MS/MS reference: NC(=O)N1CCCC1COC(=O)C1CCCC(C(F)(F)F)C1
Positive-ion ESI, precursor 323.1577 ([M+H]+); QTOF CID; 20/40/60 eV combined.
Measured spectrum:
above 30% of base peak: [84.081, 127.087, 145.098]
5-30%: [102.092, 109.045, 111.061, 128.071, 131.067, 151.073, 323.157]
below 5%: [67.055, 91.055]
CCS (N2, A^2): 173.9
